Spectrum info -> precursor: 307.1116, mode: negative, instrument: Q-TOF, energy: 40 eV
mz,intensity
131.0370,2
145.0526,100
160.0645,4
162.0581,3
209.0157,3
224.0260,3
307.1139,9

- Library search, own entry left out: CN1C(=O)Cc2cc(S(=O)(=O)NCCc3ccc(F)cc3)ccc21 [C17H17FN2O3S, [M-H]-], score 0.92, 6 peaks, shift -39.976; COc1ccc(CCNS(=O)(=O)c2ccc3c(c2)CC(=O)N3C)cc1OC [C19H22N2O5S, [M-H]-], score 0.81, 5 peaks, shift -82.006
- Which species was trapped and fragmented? [M-H]-
- What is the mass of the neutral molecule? 308.1195
- Elemental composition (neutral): C15H20N2O3S
- Peak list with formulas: 145.0526 C9H7NO-
- Assigned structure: CCC1(CNS(=O)(=O)c2ccc3c(c2)CC(=O)N3C)CC1
